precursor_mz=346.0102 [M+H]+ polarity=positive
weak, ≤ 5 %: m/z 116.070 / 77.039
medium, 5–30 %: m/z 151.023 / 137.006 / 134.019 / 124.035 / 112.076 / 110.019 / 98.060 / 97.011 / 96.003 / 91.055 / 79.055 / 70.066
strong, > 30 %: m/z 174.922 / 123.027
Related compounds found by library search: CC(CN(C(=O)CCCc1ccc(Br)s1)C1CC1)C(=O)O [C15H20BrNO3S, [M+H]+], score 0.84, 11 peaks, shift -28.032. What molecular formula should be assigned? C13H16BrNO3S. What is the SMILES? O=C(O)C1CCN(C(=O)CCCc2ccc(Br)s2)C1. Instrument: Bruker timsTOF Pro 2. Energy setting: 60 eV. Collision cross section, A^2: 166.7.
